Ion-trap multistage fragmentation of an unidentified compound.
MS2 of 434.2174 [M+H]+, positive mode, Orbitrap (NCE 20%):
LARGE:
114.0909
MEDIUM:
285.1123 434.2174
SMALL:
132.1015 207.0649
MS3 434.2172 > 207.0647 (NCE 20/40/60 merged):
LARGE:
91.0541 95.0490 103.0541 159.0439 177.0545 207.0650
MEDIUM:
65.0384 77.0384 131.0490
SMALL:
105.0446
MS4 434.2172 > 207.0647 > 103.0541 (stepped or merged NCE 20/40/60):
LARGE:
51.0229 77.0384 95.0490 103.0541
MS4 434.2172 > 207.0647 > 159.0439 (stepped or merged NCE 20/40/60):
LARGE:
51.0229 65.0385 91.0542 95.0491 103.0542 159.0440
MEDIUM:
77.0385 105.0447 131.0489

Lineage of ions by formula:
C23H32NO7+ -(C12H21NO3)-> C11H11O4+ -(C3H4O4)-> C8H7+
C23H32NO7+ -(C12H21NO3)-> C11H11O4+ -(CH4O2)-> C10H7O2+
- Formula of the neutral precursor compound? C23H31NO7
- Can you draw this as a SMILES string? COc1c(C)c2c(c(O)c1CC=C(C)CCC(=O)OCCN1CCOCC1)C(=O)OC2
- Substance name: mycophenolate mofetil
